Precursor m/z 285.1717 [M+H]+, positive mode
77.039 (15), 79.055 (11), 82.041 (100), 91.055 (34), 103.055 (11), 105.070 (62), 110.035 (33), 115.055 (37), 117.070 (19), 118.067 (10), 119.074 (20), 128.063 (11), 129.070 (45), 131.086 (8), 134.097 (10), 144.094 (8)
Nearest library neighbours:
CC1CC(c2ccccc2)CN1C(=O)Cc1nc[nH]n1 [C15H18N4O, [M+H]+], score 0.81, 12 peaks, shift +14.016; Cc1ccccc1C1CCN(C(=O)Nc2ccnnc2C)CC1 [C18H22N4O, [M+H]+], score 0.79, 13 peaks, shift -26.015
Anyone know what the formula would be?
C16H20N4O
Are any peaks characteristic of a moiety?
91.055 = benzyl/tropylium; 77.039 = phenyl
Tentative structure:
Cc1ccc(C2CC(C)N(C(=O)Cc3nc[nH]n3)C2)cc1
Instrument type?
Bruker timsTOF Pro 2
CE:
60 eV
CCS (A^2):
172.7
